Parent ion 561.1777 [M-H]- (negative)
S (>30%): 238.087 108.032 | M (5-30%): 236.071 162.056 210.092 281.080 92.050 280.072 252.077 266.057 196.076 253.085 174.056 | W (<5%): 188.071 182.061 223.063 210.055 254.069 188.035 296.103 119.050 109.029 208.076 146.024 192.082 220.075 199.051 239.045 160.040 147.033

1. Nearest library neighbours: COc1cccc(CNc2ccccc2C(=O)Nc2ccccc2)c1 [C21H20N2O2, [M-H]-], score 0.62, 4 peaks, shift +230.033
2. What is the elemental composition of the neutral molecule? C32H26N4O6
3. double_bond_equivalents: 22
4. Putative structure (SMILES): COc1cc2nccc(Oc3ccc(NC(=O)c4cc5c(n(-c6ccccc6)c4=O)CCCC5=O)nc3)c2cc1OC
5. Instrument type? Orbitrap ID-X
6. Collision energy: 60% (normalized)
